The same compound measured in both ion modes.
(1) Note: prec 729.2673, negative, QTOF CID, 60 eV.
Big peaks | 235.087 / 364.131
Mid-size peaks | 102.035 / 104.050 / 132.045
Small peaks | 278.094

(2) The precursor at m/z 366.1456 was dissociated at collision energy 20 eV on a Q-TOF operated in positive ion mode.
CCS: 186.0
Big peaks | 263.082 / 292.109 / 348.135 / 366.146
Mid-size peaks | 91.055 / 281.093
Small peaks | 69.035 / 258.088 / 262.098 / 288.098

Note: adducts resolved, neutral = 365.1373 from 729.2673 as [2M-H]-, 365.1383 from 366.1456 as [M+H]+.
Q: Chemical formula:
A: C20H19N3O4
Q: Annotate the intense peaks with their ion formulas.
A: from the [M+H]+ precursor, 348.135 C20H18N3O3+, 292.109 C17H14N3O2+, 263.082 C16H11N2O2+, 91.055 C7H7+, 69.035 C4H5O+
Q: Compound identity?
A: (2S)-3-[(3-benzyl-4-oxo-3,4-dihydrophthalazin-1-yl)formamido]-2-methylpropanoic acid
Q: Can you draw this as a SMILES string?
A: CC(CNC(=O)c1nn(Cc2ccccc2)c(=O)c2ccccc12)C(=O)O
